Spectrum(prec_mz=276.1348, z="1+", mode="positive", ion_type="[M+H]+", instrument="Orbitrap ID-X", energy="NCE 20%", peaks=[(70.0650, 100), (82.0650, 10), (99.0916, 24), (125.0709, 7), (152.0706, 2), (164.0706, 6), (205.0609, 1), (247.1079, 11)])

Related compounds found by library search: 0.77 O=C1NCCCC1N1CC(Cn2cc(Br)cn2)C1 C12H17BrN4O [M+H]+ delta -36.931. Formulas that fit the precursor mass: C14H17N3O3 (+1.9 ppm), C12H22NO4P (-4.1 ppm), C11H21ClF3NO (+4.2 ppm), C13H22ClNO3 (-4.7 ppm); 9 CHNOPSFCl formulas within 5 ppm. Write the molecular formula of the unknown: C14H17N3O3. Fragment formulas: 247.1079 C13H15N2O3+; 164.0706 C9H10NO2+; 125.0709 C6H9N2O+; 99.0916 C5H11N2+; 82.0650 C5H8N+; 70.0650 C4H8N+. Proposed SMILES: O=C(Nc1cccc2c1OCCO2)NC1C2CNCC21.
